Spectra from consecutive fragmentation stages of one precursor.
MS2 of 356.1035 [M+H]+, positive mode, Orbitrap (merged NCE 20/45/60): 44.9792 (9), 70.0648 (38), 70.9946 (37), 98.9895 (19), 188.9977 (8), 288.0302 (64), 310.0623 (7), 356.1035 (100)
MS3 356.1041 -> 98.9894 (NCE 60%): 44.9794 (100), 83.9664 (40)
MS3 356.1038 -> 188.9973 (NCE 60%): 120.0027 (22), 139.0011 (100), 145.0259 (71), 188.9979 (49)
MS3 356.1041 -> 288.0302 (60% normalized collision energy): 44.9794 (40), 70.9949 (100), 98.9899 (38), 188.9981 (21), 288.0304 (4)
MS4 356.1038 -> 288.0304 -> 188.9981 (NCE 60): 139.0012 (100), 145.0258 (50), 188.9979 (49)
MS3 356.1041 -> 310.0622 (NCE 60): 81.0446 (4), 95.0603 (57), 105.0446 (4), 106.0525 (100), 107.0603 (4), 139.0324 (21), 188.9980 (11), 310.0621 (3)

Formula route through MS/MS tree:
C16H17F3N3OS+ -(CH9FN2)-> C15H8F2NOS+
C16H17F3N3OS+ -(C2H6O)-> C14H11F3N3S+
Q: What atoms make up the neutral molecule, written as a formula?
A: C16H16F3N3OS
Q: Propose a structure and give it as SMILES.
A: Cc1sc(-c2ccc(C(F)(F)F)cc2)nc1C(=O)N1CCC(N)C1
